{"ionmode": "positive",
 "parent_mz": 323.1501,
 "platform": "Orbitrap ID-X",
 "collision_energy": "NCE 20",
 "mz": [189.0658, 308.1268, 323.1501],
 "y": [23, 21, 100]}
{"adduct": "[M+H]+", "formula": "C18H18N4O2", "smiles": "COc1c2ccc(C(=O)N3CCCc4cnccc43)cc2nn1C"}
